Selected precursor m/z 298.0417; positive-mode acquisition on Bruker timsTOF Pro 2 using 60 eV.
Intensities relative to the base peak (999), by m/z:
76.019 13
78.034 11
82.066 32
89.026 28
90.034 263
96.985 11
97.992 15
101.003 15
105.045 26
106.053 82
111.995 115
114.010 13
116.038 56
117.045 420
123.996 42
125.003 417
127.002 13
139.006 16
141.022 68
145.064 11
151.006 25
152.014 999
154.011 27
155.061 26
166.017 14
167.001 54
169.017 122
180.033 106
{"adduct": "[M+H]+", "neutral_mass": "297.0339", "formula": "C12H12ClN3O2S", "smiles": "CC#CCN(C)S(=O)(=O)c1c[nH]c2ncc(Cl)cc12", "name": "N-(but-2-yn-1-yl)-5-chloro-N-methyl-1H-pyrrolo[2,3-b]pyridine-3-sulfonamide"}
